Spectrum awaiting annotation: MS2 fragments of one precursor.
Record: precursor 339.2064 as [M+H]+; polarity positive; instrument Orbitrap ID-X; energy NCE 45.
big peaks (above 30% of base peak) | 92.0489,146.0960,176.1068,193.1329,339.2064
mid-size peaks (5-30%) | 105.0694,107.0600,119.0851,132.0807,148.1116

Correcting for [M+H]+, the parent compound comes out at 339.2064 - 1.0073 = 338.1991 Da.
Only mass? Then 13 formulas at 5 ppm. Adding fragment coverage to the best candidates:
C21H26N2O2 -0.9 ppm, 100%
C16H27ClN6 +1.6 ppm, 100%
C14H23FN8O +3.7 ppm, 100%
C18H27FN2O3 -4.3 ppm, 100%
Although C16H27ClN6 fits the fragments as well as C21H26N2O2 does, the formula is C21H26N2O2 (-0.9 ppm, RDBE 10).
Sub-formulas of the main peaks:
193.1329 C11H17N2O+, loss of C10H10O
176.1068 C11H14NO+, loss of C10H13NO
148.1116 C10H14N+, loss of C11H13NO2
146.0960 C10H12N+, loss of C11H15NO2
92.0489 C6H6N+, loss of C15H21NO2
Hence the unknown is C(Cc1ccccc1C)C(=O)NC(c1cccnc1)C1CCOCC1, corresponding to C21H26N2O2.
